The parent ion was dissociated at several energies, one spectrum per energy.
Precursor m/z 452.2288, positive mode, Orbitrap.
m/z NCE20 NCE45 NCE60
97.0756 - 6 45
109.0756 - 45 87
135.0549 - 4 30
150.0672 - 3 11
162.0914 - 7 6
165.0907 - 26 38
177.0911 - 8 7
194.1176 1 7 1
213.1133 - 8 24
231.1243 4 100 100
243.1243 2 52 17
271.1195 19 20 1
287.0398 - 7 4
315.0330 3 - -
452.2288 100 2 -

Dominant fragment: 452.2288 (C24H30N5O4+) at low energy, 231.1243 (C12H15N4O+) at high energy.
Q: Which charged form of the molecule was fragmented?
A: [M+H]+
Q: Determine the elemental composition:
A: C24H29N5O4
Q: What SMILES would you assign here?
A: COc1ccc(CCNC(=O)Cn2c(-n3nc(C)cc3C)nc3c(c2=O)CCC3)cc1OC
